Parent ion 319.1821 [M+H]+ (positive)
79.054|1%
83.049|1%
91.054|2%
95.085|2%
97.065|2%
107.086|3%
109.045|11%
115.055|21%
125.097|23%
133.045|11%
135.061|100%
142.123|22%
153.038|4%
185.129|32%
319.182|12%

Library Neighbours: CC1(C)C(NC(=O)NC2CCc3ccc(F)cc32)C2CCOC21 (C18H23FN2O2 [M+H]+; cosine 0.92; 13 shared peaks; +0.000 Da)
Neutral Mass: 318.1744
Formula: C18H23FN2O2
Fragments: 185.129 C9H17N2O2+; 142.123 C8H16NO+; 135.061 C9H8F+; 133.045 C9H6F+; 125.097 C8H13O+; 115.055 C9H7+; 109.045 C7H6F+
Smiles: CC1(C)C(NC(=O)NC2CCc3cc(F)ccc32)C2CCOC21
Instrument: Bruker timsTOF Pro 2
Collision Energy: stepped 20/40/60 eV
Ccs: 172.8
